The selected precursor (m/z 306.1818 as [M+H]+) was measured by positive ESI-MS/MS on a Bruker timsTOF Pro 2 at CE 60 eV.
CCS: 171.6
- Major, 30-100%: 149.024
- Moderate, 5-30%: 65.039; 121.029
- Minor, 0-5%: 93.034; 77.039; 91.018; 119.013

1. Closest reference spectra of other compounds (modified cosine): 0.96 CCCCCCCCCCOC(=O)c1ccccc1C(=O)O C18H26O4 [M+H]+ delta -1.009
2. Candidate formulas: C16H23N3O3 (+1.9 ppm), C14H28NO4P (-3.5 ppm), C15H28ClNO3 (-4.1 ppm), C13H27N3O3S (-9.1 ppm), C11H21F2N7O (-10.0 ppm); 16 CHNOPSFCl formulas within 10 ppm
3. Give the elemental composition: C16H23N3O3
4. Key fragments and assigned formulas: 149.024 C8H5O3+; 121.029 C7H5O2+; 93.034 C6H5O+; 65.039 C5H5+
5. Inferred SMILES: CC(CNC(=O)c1cccc2c1OCO2)N1CCN(C)CC1
6. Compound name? N-[2-(4-methylpiperazin-1-yl)propyl]-1,3-dioxaindane-4-carboxamide
